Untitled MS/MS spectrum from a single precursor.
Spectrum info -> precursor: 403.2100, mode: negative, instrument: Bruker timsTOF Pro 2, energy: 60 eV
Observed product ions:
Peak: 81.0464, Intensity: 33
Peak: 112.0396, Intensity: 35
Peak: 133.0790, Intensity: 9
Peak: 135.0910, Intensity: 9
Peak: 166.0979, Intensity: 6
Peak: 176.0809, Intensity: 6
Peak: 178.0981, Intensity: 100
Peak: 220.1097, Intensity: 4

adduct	[M+HCOO]-
neutral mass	358.2117
fragments	178.0981 C9H12N3O-; 112.0396 C5H6NO2-; 81.0464 C4H5N2-
formula	C18H26N6O2
smiles	CCN1C(=O)CCC(C(=O)NCc2cn(C)nc2C)C1c1ccnn1C
